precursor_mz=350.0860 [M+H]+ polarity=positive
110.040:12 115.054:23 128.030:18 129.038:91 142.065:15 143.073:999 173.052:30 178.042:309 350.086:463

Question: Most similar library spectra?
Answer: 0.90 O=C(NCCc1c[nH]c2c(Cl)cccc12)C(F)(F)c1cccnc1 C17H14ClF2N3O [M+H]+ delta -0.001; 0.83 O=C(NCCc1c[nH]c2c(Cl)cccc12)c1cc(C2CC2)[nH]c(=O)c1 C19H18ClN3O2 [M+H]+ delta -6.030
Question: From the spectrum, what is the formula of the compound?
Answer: C17H14ClF2N3O
Question: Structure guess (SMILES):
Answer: O=C(NCCc1c[nH]c2ccc(Cl)cc12)C(F)(F)c1cccnc1
Question: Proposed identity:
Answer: N-[2-(5-chloro-1H-indol-3-yl)ethyl]-2,2-difluoro-2-(pyridin-3-yl)acetamide
Question: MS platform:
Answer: Orbitrap ID-X
Question: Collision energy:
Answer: merged NCE 15/20/30/60
